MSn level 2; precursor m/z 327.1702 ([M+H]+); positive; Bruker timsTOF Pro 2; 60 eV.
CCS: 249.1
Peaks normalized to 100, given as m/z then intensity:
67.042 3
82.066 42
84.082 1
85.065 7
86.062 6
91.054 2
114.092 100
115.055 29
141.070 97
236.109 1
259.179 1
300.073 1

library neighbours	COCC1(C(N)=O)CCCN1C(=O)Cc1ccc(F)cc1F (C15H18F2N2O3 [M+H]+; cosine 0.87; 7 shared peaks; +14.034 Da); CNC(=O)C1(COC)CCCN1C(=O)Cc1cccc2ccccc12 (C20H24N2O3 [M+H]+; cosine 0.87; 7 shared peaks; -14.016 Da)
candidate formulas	C19H22N2O3 (-0.4 ppm), C11H24ClFN6O2 (-1.2 ppm), C13H28Cl2N4O (-3.4 ppm), C16H29ClF2S (-5.3 ppm); 40 CHNOPSFCl formulas within 10 ppm
formula	C19H22N2O3
fragments	141.070 C11H9+, 114.092 C6H12NO+, 82.066 C5H8N+
smiles	COCC1(C(N)=O)CCCN1C(=O)Cc1cccc2ccccc12
